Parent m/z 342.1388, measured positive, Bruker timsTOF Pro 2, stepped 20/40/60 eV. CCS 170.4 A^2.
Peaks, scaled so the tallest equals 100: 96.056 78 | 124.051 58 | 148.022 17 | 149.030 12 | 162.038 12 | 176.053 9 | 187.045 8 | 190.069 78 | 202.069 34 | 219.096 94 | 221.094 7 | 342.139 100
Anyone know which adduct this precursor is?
[M+H]+
Formula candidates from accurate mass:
C17H19N5OS (+1.4 ppm), C14H26ClFNO3P (-2.2 ppm), C11H21ClF5N3O (+6.4 ppm); 55 CHNOPSFCl formulas within 10 ppm
Empirical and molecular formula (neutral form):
C17H19N5OS
Assign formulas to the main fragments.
219.096 C12H15N2S+, 202.069 C12H12NS+, 190.069 C11H12NS+, 162.038 C9H8NS+, 149.030 C8H7NS+, 148.022 C8H6NS+, 124.051 C5H6N3O+, 96.056 C4H6N3+
Any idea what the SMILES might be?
O=C(CCc1nnc[nH]1)N1CCCC(c2nc3ccccc3s2)C1
